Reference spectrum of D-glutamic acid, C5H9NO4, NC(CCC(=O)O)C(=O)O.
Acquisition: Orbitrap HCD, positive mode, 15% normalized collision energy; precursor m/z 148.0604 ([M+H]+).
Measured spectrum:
major: 84.0440 102.0545 130.0494
moderate: 148.0600
